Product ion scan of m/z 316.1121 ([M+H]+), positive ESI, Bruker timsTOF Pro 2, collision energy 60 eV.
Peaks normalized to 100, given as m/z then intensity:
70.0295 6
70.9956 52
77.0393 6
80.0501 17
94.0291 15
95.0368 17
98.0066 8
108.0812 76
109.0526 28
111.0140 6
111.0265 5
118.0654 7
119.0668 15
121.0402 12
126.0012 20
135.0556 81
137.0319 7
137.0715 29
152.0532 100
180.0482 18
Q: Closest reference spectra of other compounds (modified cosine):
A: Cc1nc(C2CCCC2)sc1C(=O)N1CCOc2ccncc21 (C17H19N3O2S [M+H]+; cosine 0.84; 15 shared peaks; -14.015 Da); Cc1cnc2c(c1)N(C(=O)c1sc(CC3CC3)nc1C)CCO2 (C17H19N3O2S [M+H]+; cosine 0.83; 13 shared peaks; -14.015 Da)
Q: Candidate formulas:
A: C13H18FN3O3S (-1.5 ppm), C16H17N3O2S (+2.1 ppm), C13H21ClF3NS (+4.1 ppm), C13H15F2N3O4 (+5.6 ppm), C8H22ClN7S2 (-5.8 ppm); 48 CHNOPSFCl formulas within 10 ppm
Q: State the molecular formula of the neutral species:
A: C16H17N3O2S
Q: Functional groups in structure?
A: amide, pyridine, thiazole
Q: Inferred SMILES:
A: C1CC1Cc1nc(C)c(C(=O)N2CCOc3ccncc32)s1
